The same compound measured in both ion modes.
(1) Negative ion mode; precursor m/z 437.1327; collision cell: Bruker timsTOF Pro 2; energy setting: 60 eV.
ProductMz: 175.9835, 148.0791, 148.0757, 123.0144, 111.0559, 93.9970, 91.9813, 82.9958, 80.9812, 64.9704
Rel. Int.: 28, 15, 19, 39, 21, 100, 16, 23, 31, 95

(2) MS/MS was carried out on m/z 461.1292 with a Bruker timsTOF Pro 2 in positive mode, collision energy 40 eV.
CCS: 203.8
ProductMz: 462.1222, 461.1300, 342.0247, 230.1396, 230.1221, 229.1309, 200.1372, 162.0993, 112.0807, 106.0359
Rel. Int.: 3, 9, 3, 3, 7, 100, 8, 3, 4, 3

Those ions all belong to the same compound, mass 438.1400 from 437.1327 as [M-H]-, 438.1400 from 461.1292 as [M+Na]+.
formula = C19H26N4O4S2
fragments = from the [M-H]- precursor, 175.9835 C5H6NO2S2-; 93.9970 CH4NO2S-; 82.9958 C4H3S-; 80.9812 C4HS-; 64.9704 HO2S-
smiles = O=S(=O)(NC)c1ccc(CNC(=O)N(CC)Cc2ccc(C(=O)N(C)C)cc2)s1
